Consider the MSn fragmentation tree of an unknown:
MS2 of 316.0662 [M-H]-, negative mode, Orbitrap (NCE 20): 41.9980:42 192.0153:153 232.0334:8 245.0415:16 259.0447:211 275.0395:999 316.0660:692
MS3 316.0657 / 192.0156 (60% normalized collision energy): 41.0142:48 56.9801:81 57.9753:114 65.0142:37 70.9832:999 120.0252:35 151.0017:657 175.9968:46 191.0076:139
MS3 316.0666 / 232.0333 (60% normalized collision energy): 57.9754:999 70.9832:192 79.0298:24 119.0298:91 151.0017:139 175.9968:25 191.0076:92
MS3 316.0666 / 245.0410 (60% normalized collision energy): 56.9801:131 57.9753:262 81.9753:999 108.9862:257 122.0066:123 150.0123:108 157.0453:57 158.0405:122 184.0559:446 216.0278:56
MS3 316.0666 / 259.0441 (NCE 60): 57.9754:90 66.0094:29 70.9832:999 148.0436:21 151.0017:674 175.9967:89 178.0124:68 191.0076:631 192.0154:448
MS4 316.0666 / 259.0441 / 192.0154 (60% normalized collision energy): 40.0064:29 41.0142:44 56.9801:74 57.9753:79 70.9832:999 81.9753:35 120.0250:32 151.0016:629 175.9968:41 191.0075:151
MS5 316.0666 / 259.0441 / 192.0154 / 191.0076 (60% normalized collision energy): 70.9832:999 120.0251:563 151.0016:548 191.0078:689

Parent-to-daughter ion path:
C14H11FN5OS-, minus C5H6N3O gives C9H5FN2S-
C14H11FN5OS-, minus C3H4N2O gives C11H7FN3S-
C14H11FN5OS-, minus C2H3NO gives C12H8FN4S-, minus C3H3N2 gives C9H5FN2S-, minus H gives C9H4FN2S-
{"formula": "C14H12FN5OS", "class": "Azoles / Thiazoles", "smiles": "CC(=NNc1nc(-c2ccc(F)cc2)cs1)c1nonc1C"}
